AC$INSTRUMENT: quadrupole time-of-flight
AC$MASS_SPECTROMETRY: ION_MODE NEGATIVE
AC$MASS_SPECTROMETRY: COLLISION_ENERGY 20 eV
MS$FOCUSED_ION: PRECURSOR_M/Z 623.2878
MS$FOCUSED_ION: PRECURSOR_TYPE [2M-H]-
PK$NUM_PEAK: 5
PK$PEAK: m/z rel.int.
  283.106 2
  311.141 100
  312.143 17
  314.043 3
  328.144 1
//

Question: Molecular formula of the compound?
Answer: C18H20N2O3
Question: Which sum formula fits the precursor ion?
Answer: C36H39N4O6-
Question: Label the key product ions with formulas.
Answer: 311.141 C18H19N2O3-
